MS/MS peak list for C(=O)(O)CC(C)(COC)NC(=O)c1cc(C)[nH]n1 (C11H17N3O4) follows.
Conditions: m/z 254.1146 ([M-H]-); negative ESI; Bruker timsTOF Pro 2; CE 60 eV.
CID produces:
    81.046,100 (C4H5N2-)
    106.042,47 (C5H4N3-)
    65.015,25 (C3HN2-)
    78.035,10
Collision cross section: 160.0
